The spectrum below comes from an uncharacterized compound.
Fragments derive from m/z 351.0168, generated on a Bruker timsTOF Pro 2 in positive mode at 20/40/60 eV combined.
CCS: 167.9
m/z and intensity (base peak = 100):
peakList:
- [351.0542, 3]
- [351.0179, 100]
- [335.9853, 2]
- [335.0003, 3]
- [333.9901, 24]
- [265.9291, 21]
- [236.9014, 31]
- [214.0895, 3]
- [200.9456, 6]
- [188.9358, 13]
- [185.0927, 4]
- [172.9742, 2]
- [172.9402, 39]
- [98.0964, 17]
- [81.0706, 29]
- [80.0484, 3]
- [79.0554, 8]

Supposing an [M+H]+ ion, M works out to 351.0168 - 1.0073 = 350.0095 Da.
Elemental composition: C12H16BrFN2O2S, -1.3 ppm, RDBE 5.
Sub-formulas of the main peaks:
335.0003 C12H15BrFNO2S+, loss of H2N
333.9901 C12H14BrFNO2S+, loss of ammonia (H3N)
265.9291 C7H6BrFNO2S+, loss of C5H11N
236.9014 C6H3BrFO2S+, loss of C6H14N2
172.9402 C6H3BrF+, loss of C6H14N2O2S
98.0964 C6H12N+, loss of C6H5BrFNO2S
81.0706 C6H9+, loss of C6H8BrFN2O2S
80.0484 C5H6N+, loss of C7H11BrFNO2S
Bond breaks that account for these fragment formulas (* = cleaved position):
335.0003 *CC1CCCC1NS(=O)(=O)c1ccc(F)cc1Br
333.9901 *CC1CCCC1NS(=O)(=O)c1ccc(F)cc1Br
265.9291 *C(*)NS(=O)(=O)c1ccc(F)cc1Br
236.9014 *S(=O)(=O)c1ccc(F)cc1Br
Record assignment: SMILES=NCC1CCCC1NS(=O)(=O)c1ccc(F)cc1Br; formula=C12H16BrFN2O2S
